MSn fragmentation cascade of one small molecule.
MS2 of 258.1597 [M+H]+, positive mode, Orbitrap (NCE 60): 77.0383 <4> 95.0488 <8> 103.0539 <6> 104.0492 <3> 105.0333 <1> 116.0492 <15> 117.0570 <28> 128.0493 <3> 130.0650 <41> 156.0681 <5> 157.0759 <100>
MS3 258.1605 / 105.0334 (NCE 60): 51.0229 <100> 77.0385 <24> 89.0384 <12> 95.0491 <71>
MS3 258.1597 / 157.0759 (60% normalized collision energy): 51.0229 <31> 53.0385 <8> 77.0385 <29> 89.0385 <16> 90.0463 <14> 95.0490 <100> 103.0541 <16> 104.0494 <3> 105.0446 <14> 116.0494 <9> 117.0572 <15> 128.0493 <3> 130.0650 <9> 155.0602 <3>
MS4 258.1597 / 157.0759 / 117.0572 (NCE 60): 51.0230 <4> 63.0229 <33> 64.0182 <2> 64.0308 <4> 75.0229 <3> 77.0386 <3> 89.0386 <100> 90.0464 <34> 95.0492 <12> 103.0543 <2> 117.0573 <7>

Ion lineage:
C15H20N3O+, minus C5H11NO gives C10H9N2+, minus C2H2N gives C8H7N+
- MolecularFormula: C15H19N3O
- Canonical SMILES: OC1CCN(Cc2ccn(-c3ccccc3)n2)CC1
